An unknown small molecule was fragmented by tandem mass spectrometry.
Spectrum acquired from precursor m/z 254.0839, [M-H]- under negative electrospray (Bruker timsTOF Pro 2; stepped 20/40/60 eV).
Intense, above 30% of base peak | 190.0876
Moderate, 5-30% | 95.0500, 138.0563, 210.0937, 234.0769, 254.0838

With [M-H]- as the ion type, we get M = 254.0839 + 1.0073 = 255.0912.
10 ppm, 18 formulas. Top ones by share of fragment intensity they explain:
C12H14FNO4 +1.9 ppm, 100%
C6H15FN5O3P +6.0 ppm, 100%
C15H13NO3 +6.4 ppm, 92%
Result: C12H14FNO4 (+1.9 ppm, RDBE 6). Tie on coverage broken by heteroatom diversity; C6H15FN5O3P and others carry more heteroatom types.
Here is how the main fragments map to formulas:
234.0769 C12H12NO4-, loss of hydrogen fluoride (FH)
210.0937 C11H13FNO2-, loss of carbon dioxide (CO2)
190.0876 C11H12NO2-, loss of CHFO2
138.0563 C7H8NO2-, loss of C5H5FO2
95.0500 C6H7O-, loss of C6H6FNO3
These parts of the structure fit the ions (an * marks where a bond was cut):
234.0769 *C1(C(=O)O)CCN(C(=O)c2oc(C)cc2C)C1
210.0937 *C1(F)CCN(C(=O)c2oc(C)cc2C)C1
190.0876 *C1(*)CCN(C(=O)c2oc(C)cc2C)C1
138.0563 *N(*)C(=O)c1oc(C)cc1C
With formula C12H14FNO4, the structure that explains the spectrum is Cc1cc(C)c(C(=O)N2CCC(F)(C(=O)O)C2)o1.
